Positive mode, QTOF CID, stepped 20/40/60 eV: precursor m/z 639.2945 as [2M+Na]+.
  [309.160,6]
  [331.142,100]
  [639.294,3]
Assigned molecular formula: C19H20N2O2
Which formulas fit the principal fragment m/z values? 331.142 C19H20N2NaO2+
